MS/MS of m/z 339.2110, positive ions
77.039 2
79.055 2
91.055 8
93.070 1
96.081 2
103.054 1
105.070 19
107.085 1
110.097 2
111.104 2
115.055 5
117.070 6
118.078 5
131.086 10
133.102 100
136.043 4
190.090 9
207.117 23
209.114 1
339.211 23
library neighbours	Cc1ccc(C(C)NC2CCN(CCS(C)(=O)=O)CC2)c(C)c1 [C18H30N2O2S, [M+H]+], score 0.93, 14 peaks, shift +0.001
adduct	[M+H]+
neutral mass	338.2028
formula	C18H30N2O2S
precursor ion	C18H31N2O2S+
smiles	Cc1cc(C)cc(C(C)NC2CCN(CCS(C)(=O)=O)CC2)c1
instrument	Bruker timsTOF Pro 2
collision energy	stepped 20/40/60 eV
ccs	181.0
